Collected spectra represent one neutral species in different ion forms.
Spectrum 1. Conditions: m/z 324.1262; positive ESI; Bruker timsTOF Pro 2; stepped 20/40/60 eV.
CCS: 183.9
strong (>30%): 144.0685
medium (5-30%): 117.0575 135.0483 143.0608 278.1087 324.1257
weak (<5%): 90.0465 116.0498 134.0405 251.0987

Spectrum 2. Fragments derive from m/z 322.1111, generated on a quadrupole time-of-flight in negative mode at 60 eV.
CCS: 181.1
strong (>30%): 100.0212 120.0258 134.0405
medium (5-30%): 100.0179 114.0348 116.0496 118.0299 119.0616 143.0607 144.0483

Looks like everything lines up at 323.1189 from 324.1262 as [M+H]+, 323.1184 from 322.1111 as [M-H]- neutral.
- Give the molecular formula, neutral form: C17H14FN5O
- Exercise: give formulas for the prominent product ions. from the [M-H]- precursor, 134.0405 C8H5FN-; 120.0258 C7H3FN-; 116.0496 C8H6N-; 114.0348 C8H4N-; 100.0179 C7H2N-
- Output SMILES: N#Cc1ccc(F)cc1CNc1ccc(-n2cc(CO)nn2)cc1
